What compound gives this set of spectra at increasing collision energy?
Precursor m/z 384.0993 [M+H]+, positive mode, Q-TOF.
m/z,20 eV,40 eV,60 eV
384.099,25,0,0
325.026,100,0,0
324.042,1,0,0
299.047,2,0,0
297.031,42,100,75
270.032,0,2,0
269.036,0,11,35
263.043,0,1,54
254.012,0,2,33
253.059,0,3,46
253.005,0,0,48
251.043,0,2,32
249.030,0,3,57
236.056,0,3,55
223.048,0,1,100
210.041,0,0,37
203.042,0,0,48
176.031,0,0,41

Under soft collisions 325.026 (C14H8F3N2O2S+) leads; under hard collisions 223.048 (C11H6F3N2+) leads.
Fragments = 325.026 C14H8F3N2O2S+, 297.031 C13H8F3N2OS+, 269.036 C12H8F3N2S+, 254.012 C11H5F3N2S+, 253.059 C12H8F3N2O+, 253.005 C11H4F3N2S+, 251.043 C12H6F3N2O+, 249.030 C12H7F2N2S+
Formula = C17H16F3N3O2S
Smiles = CCCNC(=O)CSc1nc(-c2ccc(C)o2)cc(C(F)(F)F)c1C#N
